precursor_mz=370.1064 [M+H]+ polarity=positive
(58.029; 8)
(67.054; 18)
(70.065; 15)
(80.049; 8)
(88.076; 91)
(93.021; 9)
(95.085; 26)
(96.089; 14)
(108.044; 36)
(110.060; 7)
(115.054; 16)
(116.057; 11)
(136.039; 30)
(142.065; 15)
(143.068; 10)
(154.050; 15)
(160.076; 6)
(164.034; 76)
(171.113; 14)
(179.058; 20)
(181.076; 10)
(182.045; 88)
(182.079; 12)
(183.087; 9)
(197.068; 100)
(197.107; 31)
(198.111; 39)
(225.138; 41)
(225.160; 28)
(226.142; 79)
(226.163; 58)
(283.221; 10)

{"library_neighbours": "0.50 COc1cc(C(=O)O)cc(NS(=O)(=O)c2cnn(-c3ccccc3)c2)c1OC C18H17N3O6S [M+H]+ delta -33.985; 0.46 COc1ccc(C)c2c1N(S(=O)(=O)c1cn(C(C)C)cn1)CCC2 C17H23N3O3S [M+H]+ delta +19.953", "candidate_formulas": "C15H19N3O6S (-0.9 ppm), C18H24ClNOS2 (+0.9 ppm), C24H16FNS (+1.0 ppm), C21H14F3NO2 (+4.0 ppm); 57 CHNOPSFCl formulas within 5 ppm", "formula": "C15H19N3O6S", "groups": "carboxylic acid; methoxy; aniline nitrogen; sulfonamide; benzene ring; pyrazole", "smiles": "COc1cc(C(=O)O)cc(NS(=O)(=O)c2cnn(C(C)C)c2)c1OC", "instrument": "Orbitrap ID-X, MSn scans merged into one pseudo-MS2", "collision_energy": "stepped or merged NCE 20/30/40/60"}
